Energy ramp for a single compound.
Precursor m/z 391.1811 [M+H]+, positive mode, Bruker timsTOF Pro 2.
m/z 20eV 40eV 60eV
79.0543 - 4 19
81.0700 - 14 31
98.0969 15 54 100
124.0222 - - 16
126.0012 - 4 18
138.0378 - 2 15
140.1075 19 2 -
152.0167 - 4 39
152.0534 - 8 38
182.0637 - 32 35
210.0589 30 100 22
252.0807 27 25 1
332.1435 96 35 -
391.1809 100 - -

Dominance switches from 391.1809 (C19H27N4O3S+) to 98.0969 (C6H12N+) across the collision energy range.
What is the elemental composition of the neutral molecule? C19H26N4O3S. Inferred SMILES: CC(=O)NC1(c2noc(-c3sc(C4CCCOC4)nc3C)n2)CCCCC1.
